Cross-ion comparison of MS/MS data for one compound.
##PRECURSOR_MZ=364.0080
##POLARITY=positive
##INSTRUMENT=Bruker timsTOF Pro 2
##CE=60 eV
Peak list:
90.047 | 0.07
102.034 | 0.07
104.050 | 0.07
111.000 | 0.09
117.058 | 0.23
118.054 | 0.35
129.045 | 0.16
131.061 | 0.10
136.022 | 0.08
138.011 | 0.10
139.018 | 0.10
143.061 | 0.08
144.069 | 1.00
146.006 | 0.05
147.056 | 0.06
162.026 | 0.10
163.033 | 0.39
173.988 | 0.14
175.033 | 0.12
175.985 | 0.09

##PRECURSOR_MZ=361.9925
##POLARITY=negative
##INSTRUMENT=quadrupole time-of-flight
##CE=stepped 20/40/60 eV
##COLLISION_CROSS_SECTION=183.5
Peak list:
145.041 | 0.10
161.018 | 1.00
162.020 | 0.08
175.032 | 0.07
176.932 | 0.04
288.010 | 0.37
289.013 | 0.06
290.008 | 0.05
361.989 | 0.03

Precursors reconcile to 363.0007 from 364.0080 as [M+H]+; 362.9998 from 361.9925 as [M-H]-.
Q: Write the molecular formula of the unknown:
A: C16H11Cl2N3OS
Q: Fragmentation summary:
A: from the [M-H]- precursor, 161.018 C8H5N2S-
Q: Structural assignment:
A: O=C(CSc1ncnc2ccccc12)Nc1ccc(Cl)cc1Cl
